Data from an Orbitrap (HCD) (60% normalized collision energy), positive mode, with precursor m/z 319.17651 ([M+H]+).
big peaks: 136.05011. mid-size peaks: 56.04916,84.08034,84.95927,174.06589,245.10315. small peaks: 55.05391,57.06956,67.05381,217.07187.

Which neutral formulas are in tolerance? C16H22N4O3 (+0.1 ppm), C14H24F2N4S (+0.8 ppm), C9H22N10OS (-2.0 ppm), C11H23ClN8O (+2.8 ppm); 14 CHNOPSFCl formulas within 5 ppm. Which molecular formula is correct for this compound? C16H22N4O3. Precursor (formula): C16H23N4O3+. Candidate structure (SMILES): CC(C)(C)OC(=O)N1CCC(n2c(=O)[nH]c3ncccc32)CC1.
